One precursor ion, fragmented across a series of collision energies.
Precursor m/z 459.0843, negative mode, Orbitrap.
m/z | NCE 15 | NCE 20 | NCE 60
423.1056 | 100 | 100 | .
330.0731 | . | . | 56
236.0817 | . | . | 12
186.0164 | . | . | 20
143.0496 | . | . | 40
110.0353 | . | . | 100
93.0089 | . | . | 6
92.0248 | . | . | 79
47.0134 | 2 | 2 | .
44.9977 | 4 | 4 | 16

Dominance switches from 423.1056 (C22H14F3N4O2-) to 110.0353 (C4H4N3O-) across the collision energy range.
{"adduct": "[M+Cl]-", "fragments": "423.1056 C22H14F3N4O2-, 143.0496 C10H7O-, 110.0353 C4H4N3O-, 92.0248 C4H2N3-", "formula": "C22H15F3N4O2", "smiles": "c1(Oc2ccnc(N)n2)ccc2c(C(=O)Nc3cccc(C(F)(F)F)c3)cccc2c1"}
